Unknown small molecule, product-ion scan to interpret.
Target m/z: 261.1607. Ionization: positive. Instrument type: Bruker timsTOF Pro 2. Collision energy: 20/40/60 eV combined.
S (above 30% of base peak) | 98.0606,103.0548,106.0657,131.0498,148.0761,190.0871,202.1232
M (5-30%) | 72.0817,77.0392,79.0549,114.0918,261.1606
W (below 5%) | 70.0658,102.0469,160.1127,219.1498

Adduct [M+H]+ -> M = 261.1607 - 1.0073 = 260.1534 Da
Considering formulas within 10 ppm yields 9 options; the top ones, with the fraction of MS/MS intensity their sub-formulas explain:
C15H20N2O2 +3.6 ppm, 97%
C10H21ClN6 +6.9 ppm, 38%
C8H17FN8O +9.6 ppm, 82%
The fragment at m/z 190.0871 argues against C8H17FN8O, since only C15H20N2O2 gives a fit, namely C11H12NO2+.
Most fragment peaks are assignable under C15H20N2O2, so it is kept (+3.6 ppm, RDBE 7).
Major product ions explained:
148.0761 C9H10NO+, loss of C6H11NO
131.0498 C9H7O+, loss of C6H14N2O
106.0657 C7H8N+, loss of C8H13NO2
103.0548 C8H7+, loss of C7H14N2O2
98.0606 C5H8NO+, loss of C10H13NO
Conclusion: N-[3-oxo-1-phenyl-3-(pyrrolidin-1-yl)propyl]acetamide, C15H20N2O2, N1(C(=O)CC(NC(C)=O)c2ccccc2)CCCC1.
